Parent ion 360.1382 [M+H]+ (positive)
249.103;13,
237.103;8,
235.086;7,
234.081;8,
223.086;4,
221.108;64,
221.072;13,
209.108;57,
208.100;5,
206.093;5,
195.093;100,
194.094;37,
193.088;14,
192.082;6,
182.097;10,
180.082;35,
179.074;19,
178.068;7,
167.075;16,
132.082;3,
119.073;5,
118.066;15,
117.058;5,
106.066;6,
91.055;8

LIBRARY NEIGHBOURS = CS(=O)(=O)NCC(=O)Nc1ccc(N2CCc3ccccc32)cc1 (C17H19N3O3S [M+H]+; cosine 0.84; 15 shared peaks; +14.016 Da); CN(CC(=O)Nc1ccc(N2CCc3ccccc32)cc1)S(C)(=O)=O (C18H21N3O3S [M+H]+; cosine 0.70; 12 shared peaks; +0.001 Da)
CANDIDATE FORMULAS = C18H21N3O3S (+1.6 ppm), C13H16F3N7O2 (-2.3 ppm), C14H25Cl2F2N3O (-9.3 ppm); 80 CHNOPSFCl formulas within 10 ppm
FORMULA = C18H21N3O3S
PRECURSOR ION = C18H22N3O3S+
FRAGMENTS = 221.108 C15H13N2+, 221.072 C14H9N2O+, 209.108 C14H13N2+, 180.082 C13H10N+, 118.066 C8H8N+
SMILES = CC(NS(C)(=O)=O)C(=O)Nc1ccc(N2CCc3ccccc32)cc1
INSTRUMENT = Bruker timsTOF Pro 2
COLLISION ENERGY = 60 eV
CCS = 192.0
